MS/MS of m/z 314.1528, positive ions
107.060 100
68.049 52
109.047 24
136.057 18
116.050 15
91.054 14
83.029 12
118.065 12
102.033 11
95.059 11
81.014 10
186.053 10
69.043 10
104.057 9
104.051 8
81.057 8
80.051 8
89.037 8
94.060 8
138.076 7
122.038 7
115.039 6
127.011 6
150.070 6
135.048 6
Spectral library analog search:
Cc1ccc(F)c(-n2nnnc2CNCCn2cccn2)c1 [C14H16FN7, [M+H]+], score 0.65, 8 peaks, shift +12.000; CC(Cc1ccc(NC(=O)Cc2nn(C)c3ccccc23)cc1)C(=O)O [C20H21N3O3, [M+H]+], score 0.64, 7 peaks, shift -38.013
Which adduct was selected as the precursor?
[M+H]+
Neutral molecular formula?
C15H16FN7
Annotate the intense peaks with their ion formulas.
138.076 C5H8N5+; 107.060 C6H7N2+; 95.059 C5H7N2+; 91.054 C7H7+; 89.037 C7H5+; 80.051 C5H6N+; 69.043 C3H5N2+; 68.049 C4H6N+
RDBE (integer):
11
Give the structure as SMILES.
Cc1ccc(F)c(-n2nnnc2CN2CC(n3cccn3)C2)c1
MS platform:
Bruker timsTOF Pro 2
Collision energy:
60 eV
Collision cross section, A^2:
171.2
